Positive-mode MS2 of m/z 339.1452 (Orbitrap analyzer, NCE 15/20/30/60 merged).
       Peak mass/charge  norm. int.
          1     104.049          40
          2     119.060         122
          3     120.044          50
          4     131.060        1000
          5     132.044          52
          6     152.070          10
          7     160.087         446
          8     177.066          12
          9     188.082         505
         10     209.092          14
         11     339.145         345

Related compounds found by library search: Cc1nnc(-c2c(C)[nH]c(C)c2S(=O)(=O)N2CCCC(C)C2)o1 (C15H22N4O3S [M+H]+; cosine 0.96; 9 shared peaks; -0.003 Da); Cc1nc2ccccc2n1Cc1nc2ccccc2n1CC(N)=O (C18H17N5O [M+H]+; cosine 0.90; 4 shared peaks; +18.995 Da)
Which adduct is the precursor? [M+H]+
Formula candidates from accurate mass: C18H18N4O3 (+0.1 ppm), C11H23F4N2O3P (-0.9 ppm), C15H22ClF3N2O (+1.9 ppm), C11H18N10OS (-1.9 ppm); 28 CHNOPSFCl formulas within 5 ppm
Formula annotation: C18H18N4O3
What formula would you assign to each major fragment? 188.082 C10H10N3O+, 160.087 C9H10N3+, 131.060 C8H7N2+
Resolved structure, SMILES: COC(=O)c1ccccc1NC(=O)CNCn1cnc2ccccc21
